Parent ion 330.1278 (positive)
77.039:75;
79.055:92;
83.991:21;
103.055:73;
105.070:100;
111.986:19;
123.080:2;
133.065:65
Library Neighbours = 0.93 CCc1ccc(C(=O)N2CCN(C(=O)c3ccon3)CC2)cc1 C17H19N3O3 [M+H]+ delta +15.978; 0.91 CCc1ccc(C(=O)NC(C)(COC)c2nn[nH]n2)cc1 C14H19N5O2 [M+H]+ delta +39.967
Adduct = [M+H]+
Neutral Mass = 329.1198
Formula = C17H19N3O2S
Precursor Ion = C17H20N3O2S+
Fragments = 133.065 C9H9O+; 111.986 C4H2NOS+; 105.070 C8H9+; 103.055 C8H7+; 83.991 C3H2NS+; 79.055 C6H7+; 77.039 C6H5+
Smiles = CCc1ccc(C(=O)N2CCN(C(=O)c3cncs3)CC2)cc1
Instrument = Bruker timsTOF Pro 2
Collision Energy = 60 eV
Ccs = 184.3
